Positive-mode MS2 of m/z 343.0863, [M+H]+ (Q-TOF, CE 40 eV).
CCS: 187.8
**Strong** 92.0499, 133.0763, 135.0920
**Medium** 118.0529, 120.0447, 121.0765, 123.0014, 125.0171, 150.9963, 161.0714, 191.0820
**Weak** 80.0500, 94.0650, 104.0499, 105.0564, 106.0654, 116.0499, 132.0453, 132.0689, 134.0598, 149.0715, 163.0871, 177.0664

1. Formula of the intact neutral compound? C16H14N4O3S
2. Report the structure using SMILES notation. CN1C(=O)COC(c2nc(-c3ccsc3)no2)C1c1cccnc1
